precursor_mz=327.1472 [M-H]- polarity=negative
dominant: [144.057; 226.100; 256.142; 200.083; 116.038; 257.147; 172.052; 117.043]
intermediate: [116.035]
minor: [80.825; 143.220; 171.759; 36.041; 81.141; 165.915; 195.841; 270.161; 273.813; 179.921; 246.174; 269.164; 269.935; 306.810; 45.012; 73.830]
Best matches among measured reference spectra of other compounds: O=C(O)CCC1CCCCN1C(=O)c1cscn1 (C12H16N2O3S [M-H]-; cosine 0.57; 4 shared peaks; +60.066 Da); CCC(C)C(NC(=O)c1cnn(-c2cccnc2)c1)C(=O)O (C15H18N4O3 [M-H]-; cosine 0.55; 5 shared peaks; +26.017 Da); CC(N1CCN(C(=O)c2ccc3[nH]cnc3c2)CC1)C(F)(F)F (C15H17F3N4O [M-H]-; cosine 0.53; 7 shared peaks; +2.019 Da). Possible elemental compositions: C12H23F3N4OS (0.0 ppm), C17H20N4O3 (+2.9 ppm), C15H17FN8 (-4.7 ppm); 42 CHNOPSFCl formulas within 10 ppm. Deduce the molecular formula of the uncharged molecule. C17H20N4O3. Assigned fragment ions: 226.100 C13H12N3O-; 200.083 C11H10N3O-; 172.052 C9H6N3O-; 144.057 C8H6N3-. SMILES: c1ccc(-n2cncn2)cc1C(=O)N1CCCC(CCC(=O)O)C1. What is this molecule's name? 3-{1-[3-(1H-1,2,4-triazol-1-yl)benzoyl]piperidin-3-yl}propanoic acid. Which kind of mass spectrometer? Bruker timsTOF Pro 2. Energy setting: 60 eV. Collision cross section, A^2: 186.0.
